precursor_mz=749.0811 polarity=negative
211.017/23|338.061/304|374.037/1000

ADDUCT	[2M-H]-
NEUTRAL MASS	375.0444
FORMULA	C17H14ClN3O3S
RDBE	12
SMILES	N(Cc1cccc(S(N)(=O)=O)c1)C(=O)c1cc(Cl)c2ccccc2n1
INSTRUMENT	Bruker timsTOF Pro 2
COLLISION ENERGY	40 eV
CCS	239.4
